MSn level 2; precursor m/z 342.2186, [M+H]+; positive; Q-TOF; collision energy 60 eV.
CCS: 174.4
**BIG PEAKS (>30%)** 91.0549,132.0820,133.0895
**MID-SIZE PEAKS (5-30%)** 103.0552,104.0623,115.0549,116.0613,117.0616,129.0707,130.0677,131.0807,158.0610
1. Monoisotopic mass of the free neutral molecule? 341.2103
2. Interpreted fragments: 133.0895 C9H11N+, 132.0820 C9H10N+, 91.0549 C7H7+
3. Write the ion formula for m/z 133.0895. C9H11N+
4. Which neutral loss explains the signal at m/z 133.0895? C11H17N2O2
5. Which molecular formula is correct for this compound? C20H27N3O2
6. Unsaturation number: 9
7. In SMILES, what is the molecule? C(=O)(NCC(C)c1c(C)noc1C)N(C)CC1(c2ccccc2)CC1
